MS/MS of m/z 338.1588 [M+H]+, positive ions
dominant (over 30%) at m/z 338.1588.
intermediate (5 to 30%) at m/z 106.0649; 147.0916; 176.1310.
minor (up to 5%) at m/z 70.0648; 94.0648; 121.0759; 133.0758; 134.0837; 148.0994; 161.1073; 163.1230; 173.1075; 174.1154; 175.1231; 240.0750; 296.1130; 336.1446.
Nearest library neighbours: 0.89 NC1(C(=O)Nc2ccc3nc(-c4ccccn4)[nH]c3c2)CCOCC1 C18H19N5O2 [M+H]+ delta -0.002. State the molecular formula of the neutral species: C16H18F3N5. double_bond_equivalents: 9. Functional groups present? pyridine; pyrrolidine; pyrimidine; trifluoromethyl. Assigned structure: c1(C)cc(CNc2nccc(C(F)(F)F)n2)cc(N2CCCC2)n1. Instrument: Orbitrap ID-X. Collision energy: merged NCE 20/60.
